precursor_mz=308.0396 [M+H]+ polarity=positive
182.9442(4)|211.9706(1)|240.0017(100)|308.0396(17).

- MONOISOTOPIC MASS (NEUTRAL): 307.0320
- what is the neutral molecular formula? C13H14BrN3O
- Compound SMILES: c1c(Br)cccc1C(=O)NCCCn1ccnc1
- Instrument: Orbitrap ID-X
- Energy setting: 20% (normalized)
